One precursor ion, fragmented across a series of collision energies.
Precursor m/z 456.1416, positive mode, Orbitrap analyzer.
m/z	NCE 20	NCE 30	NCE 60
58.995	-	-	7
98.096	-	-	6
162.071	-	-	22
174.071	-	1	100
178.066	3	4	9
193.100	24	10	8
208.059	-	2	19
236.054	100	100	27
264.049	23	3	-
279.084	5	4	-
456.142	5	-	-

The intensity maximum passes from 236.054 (C12H11FNOS+) at low energy to 174.071 (C11H9FN+) at high energy.
Which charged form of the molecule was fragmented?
[M+H]+
Which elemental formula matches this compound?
C20H26FN3O4S2
2D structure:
CS(=O)(=O)NCC1CCCCN1C(=O)C1CSC2(c3ccc(F)cc3)CCC(=O)N12
